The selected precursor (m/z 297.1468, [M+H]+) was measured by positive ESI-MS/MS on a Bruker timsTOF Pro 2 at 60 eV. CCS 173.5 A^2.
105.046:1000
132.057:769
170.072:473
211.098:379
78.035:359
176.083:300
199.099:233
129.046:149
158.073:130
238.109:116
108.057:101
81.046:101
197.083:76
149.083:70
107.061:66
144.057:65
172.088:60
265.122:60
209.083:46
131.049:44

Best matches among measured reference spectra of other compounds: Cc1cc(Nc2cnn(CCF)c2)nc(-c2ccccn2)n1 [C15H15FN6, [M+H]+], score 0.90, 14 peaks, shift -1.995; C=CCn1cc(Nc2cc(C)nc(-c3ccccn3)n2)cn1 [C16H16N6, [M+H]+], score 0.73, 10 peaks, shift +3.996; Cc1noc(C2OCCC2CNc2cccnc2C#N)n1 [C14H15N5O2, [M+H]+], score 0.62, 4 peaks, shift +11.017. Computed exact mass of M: 296.1386. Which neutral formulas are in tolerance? C13H21N4O2P (-2.3 ppm), C15H16N6O (+3.3 ppm), C19H20O3 (-5.8 ppm), C12H22F2N2O2S (+8.5 ppm); 31 CHNOPSFCl formulas within 10 ppm. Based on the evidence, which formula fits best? C15H16N6O. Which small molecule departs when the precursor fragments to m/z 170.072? C5H9N3O. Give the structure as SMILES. Cc1cc(Nc2cnn(CCO)c2)nc(-c2ccccn2)n1.
